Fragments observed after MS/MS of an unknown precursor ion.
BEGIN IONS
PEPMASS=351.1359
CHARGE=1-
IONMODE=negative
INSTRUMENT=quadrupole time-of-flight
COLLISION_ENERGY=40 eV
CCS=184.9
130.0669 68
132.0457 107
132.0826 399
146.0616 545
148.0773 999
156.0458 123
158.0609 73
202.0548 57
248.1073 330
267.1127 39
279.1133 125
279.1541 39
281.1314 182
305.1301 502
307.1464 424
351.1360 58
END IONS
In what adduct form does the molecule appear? [M-H]-
Which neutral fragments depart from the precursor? CO2 (carbon dioxide) to 307.1464, CH2O2 (formic acid (or H2O + CO)) to 305.1301
Molecular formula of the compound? C20H20N2O4
Enter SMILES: CN(C)C(=O)c1cccc(C(=O)Nc2ccc(C3CC3C(=O)O)cc2)c1
Which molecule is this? rac-(1R,2R)-2-{4-[3-(dimethylcarbamoyl)benzamido]phenyl}cyclopropane-1-carboxylic acid
